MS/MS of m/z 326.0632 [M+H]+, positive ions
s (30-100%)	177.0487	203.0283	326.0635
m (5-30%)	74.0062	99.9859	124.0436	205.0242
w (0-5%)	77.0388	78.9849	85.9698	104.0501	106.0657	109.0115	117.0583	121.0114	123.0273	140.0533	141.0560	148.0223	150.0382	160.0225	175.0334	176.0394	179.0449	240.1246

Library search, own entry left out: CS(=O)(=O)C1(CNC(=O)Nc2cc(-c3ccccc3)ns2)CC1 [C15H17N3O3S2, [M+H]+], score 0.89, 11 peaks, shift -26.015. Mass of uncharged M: 325.0555. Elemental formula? C13H15N3O3S2. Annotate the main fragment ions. 203.0283 C10H7N2OS+; 177.0487 C9H9N2S+; 175.0334 C9H7N2S+; 160.0225 C9H6NS+; 124.0436 C3H10NO2S+; 74.0062 C2H4NS+. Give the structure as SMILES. CS(=O)(=O)CCNC(=O)Nc1cc(-c2ccccc2)ns1. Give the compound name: 3-(2-methanesulfonylethyl)-1-(3-phenyl-1,2-thiazol-5-yl)urea. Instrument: Bruker timsTOF Pro 2. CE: stepped 20/40/60 eV. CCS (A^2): 173.9.
